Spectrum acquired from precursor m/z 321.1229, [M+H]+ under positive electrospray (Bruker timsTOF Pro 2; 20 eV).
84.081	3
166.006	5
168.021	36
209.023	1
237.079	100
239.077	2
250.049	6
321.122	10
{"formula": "C14H17ClN6O", "fragments": "250.049 C10H9ClN5O+; 237.079 C12H14ClN2O+; 168.021 C8H7ClNO+; 166.006 C8H5ClNO+", "groups": "amide; aniline nitrogen; benzene ring; pyrrolidine; aryl chloride", "smiles": "Cn1nnnc1CNc1ccc(Cl)cc1C(=O)N1CCCC1", "name": "4-chloro-N-[(1-methyl-1H-1,2,3,4-tetrazol-5-yl)methyl]-2-(pyrrolidine-1-carbonyl)aniline"}
